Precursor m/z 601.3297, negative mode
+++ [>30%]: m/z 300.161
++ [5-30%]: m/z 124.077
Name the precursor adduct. [2M-H]-
Monoisotopic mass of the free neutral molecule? 301.1678
Formula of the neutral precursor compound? C18H23NO3
Annotated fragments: 300.161 C18H22NO3-, 124.077 C7H10NO-
SMILES: c1ccccc1C(CC)(CNC(=O)C1CC=CCC1)C(=O)O
Instrument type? Bruker timsTOF Pro 2
CE: 20 eV
Collision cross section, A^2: 247.6
